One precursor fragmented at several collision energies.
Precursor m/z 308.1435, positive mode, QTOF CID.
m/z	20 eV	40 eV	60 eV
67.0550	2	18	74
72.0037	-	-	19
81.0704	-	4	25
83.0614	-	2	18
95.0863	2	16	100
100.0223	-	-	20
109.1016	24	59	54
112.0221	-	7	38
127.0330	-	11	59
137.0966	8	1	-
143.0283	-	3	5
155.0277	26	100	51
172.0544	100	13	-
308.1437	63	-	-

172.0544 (C6H10N3OS+) rules the low-energy spectrum, and 95.0863 (C7H11+) rules the high-energy one.
Question: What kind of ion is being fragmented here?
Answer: [M+H]+
Question: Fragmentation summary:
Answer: 172.0544 C6H10N3OS+; 155.0277 C6H7N2OS+; 127.0330 C5H7N2S+; 112.0221 C5H6NS+; 109.1016 C8H13+; 100.0223 C4H6NS+; 95.0863 C7H11+; 81.0704 C6H9+
Question: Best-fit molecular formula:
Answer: C15H21N3O2S
Question: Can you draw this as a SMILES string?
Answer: Cc1nc(CNC(=O)CC2CC3CCC2C3)sc1C(N)=O
Question: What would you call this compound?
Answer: 2-[(2-{bicyclo[2.2.1]heptan-2-yl}acetamido)methyl]-4-methyl-1,3-thiazole-5-carboxamide
